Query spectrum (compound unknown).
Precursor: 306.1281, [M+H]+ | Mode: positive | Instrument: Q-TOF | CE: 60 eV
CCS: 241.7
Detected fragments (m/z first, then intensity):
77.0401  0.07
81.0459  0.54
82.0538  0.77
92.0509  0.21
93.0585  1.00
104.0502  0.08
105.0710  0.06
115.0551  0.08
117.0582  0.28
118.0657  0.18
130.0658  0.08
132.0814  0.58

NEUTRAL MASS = 305.1198
FRAGMENTS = 132.0814 C9H10N+, 117.0582 C8H7N+, 93.0585 C6H7N+, 82.0538 C4H6N2+, 81.0459 C4H5N2+
DIAGNOSTIC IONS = 77.0401 = phenyl
FORMULA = C15H19N3O2S
RDBE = 8
SMILES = Cn1cc(S(=O)(=O)N(c2ccccc2)C2CCCC2)cn1
NAME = N-cyclopentyl-1-methyl-N-phenyl-1H-pyrazole-4-sulfonamide
